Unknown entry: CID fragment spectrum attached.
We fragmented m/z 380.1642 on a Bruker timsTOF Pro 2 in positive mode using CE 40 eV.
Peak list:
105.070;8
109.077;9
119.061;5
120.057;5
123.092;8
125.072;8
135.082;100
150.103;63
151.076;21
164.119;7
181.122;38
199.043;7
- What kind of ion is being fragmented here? [M+H]+
- Provide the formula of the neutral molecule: C18H25N3O4S
- Annotated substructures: methoxy, sulfonamide, benzene ring, morpholine, pyrazole
- Inferred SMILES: CCn1cc(C2CN(S(=O)(=O)c3cc(C)c(OC)cc3C)CCO2)cn1
